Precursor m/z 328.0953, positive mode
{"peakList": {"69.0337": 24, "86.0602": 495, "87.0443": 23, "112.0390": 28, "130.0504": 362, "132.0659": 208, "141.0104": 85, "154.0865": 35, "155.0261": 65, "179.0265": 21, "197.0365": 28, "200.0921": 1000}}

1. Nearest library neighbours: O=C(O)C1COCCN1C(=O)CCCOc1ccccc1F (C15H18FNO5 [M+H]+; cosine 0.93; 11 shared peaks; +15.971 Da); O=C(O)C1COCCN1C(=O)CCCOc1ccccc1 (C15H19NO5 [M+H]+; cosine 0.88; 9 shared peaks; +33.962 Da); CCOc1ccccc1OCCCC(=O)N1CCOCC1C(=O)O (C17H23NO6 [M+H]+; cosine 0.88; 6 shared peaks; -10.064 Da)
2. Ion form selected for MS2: [M+H]+
3. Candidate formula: C15H18ClNO5
4. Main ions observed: 200.0921 C9H14NO4+, 130.0504 C5H8NO3+, 86.0602 C4H8NO+
5. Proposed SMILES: O=C(O)C1COCCN1C(=O)CCCOc1ccccc1Cl
6. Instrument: Bruker timsTOF Pro 2
7. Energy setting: 40 eV
8. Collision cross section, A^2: 172.4
